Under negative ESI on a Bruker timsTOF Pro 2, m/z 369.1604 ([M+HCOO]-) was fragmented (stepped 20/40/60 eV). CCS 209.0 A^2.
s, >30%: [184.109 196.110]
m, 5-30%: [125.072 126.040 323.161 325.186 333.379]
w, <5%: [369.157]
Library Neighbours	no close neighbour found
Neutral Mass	324.1620
Formula	C15H24N4O2S
Fragments	184.109 C8H14N3O2-, 125.072 C6H9N2O-
Smiles	CC(=O)N1CCC(NC(=O)NCC(C)c2nc(C)cs2)CC1
